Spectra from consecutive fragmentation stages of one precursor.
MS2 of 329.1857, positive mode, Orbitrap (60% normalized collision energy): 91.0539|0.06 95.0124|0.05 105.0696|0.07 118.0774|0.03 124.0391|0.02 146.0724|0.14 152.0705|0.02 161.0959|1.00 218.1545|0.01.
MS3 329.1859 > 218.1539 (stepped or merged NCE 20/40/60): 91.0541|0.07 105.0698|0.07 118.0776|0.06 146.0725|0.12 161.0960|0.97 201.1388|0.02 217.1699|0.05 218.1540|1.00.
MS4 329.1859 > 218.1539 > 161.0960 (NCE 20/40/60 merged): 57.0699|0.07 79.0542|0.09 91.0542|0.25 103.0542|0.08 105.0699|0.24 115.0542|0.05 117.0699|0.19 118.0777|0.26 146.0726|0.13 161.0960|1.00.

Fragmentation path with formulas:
C19H25N2O3+ -(C5H5NO2)-> C14H20NO+ -(C3H7N)-> C11H13O+
Which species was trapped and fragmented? [M+H]+
What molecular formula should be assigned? C19H24N2O3
What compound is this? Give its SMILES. CC(C)(C)c1ccc(C(=O)NCCCNC(=O)c2ccco2)cc1
Common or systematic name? N-{3-[(4-tert-butylbenzoyl)amino]propyl}-2-furamide
